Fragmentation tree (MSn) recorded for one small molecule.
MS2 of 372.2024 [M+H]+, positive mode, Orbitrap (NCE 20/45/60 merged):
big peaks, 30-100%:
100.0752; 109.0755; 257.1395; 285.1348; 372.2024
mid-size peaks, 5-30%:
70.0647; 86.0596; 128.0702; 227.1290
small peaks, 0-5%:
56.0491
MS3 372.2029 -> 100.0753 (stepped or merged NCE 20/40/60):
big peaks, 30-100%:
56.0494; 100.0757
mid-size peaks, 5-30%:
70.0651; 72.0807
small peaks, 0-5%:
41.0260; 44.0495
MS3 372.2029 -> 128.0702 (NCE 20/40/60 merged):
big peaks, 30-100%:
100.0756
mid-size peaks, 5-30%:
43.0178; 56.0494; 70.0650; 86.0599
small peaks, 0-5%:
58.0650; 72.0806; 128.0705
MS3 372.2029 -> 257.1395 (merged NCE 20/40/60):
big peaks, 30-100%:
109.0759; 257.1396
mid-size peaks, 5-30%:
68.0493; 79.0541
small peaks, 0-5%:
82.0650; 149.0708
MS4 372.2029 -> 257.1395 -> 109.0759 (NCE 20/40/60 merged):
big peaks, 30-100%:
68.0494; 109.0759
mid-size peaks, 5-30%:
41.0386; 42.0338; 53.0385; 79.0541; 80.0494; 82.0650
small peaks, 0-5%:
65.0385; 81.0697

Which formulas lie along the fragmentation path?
C19H26N5O3+ -(C14H16N4O2)-> C5H10NO+
C19H26N5O3+ -(C13H16N4O)-> C6H10NO2+
C19H26N5O3+ -(C5H9NO2)-> C14H17N4O+
FORMULA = C19H25N5O3
SMILES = n1c(C)cc(C)n1-c1nc2c(c(=O)n1CC(=O)N1CCOCC1)CCCC2
